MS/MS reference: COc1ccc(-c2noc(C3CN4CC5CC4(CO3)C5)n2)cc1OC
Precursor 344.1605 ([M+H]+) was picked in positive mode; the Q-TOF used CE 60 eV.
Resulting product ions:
peak 68.0502 77 [C4H6N+], peak 77.0395 440 [C6H5+], peak 79.0550 345 [C6H7+], peak 80.0505 315 [C5H6N+], peak 81.0707 293 [C6H9+], peak 82.0660 708 [C5H8N+], peak 91.0548 95 [C7H7+], peak 94.0422 115, peak 94.0659 488 [C6H8N+], peak 95.0133 79, peak 95.0734 231 [C6H9N+], peak 96.0812 88 [C6H10N+], peak 108.0814 357 [C7H10N+], peak 110.0368 215, peak 110.0971 1000 [C7H12N+], peak 120.0813 70 [C8H10N+], peak 122.0367 72, peak 125.0604 406 [C7H9O2+], peak 138.0916 225 [C8H12NO+], peak 177.0662 395 [C9H9N2O2+]
